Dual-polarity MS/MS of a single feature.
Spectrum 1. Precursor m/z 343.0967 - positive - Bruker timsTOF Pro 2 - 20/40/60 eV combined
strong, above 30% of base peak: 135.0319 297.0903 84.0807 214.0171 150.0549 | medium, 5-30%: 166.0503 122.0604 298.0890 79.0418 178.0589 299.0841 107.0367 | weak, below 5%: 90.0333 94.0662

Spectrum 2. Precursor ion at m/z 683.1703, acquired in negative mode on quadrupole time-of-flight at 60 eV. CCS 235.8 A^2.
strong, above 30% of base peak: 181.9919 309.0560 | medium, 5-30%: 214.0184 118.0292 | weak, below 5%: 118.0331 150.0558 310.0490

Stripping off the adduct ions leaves 342.0894 from 343.0967 as [M+H]+; 342.0888 from 683.1703 as [2M-H]-.
FORMULA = C14H18N2O6S
FRAGMENTS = from the [2M-H]- precursor, 214.0184 C8H8NO4S-; 181.9919 C7H4NO3S-; 118.0292 C7H4NO-
SMILES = C1CCCN(S(=O)(=O)c2ccc(NC(=O)OC)cc2)C1C(=O)O
